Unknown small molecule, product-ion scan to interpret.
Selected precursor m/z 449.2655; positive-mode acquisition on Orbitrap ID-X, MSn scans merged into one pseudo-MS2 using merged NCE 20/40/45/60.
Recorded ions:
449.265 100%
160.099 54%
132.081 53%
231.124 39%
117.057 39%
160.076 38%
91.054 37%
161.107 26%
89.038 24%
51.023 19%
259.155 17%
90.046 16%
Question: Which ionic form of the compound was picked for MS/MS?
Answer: [M+H]+
Question: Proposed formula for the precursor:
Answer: C25H33N6O2+
Question: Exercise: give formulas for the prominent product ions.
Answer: 231.124 C12H15N4O+, 160.099 C10H12N2+, 160.076 C10H10NO+, 132.081 C9H10N+, 117.057 C8H7N+
Question: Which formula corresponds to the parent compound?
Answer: C25H32N6O2
Question: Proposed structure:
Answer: Cc1cc(C)nc(-n2nc(C(C)(C)C)cc2OCC(=O)N2CCN(c3ccccc3)CC2)n1
